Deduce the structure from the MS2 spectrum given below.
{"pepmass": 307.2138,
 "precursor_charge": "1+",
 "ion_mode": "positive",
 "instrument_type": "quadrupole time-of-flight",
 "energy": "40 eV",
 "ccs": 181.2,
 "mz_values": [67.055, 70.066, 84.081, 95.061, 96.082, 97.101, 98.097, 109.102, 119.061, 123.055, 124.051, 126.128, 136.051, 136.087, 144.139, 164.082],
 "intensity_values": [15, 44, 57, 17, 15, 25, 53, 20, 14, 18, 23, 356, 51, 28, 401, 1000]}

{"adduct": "[M+H]+", "formula": "C16H26N4O2", "name": "N-(5-cyclopropyl-1-methyl-1H-pyrazol-3-yl)-3-(hydroxymethyl)-3-propylpyrrolidine-1-carboxamide", "smiles": "n1(C)nc(NC(=O)N2CCC(CO)(CCC)C2)cc1C1CC1"}
